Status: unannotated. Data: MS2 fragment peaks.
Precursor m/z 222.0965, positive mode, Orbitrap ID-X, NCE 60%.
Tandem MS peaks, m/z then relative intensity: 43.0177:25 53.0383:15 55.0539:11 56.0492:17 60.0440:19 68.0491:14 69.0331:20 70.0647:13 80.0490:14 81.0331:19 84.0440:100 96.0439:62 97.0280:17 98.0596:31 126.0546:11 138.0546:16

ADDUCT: [M+H]+
FORMULA: C8H15NO6
CLASS: Organooxygen compounds
GROUPS: amide; aldehyde; alcohol
SMILES: CC(=O)NC(C=O)C(O)C(O)C(O)CO
REPORTED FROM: Phaseolus vulgaris, Homo sapiens
